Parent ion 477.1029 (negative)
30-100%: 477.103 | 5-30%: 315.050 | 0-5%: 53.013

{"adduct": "[M-H]-", "neutral_mass": "478.1111", "candidate_formulas": "C17H23ClN4O10 (-0.2 ppm), C22H22O12 (-2.0 ppm), C28H11FN8 (+2.3 ppm), C19H22F4N4O2S2 (-3.9 ppm); 223 CHNOPSFCl formulas within 5 ppm", "formula": "C22H22O12", "fragments": "315.050 C16H11O7-", "class": "Phenylpropanoids and polyketides > Flavonoids", "np_class": "Shikimates and Phenylpropanoids > Flavonoids", "smiles": "COc1c(OC2OC(CO)C(O)C(O)C2O)cc2oc(-c3ccc(O)c(O)c3)cc(=O)c2c1O", "name": "Nepitrin", "instrument": "Orbitrap ID-X", "collision_energy": "20% (normalized)"}
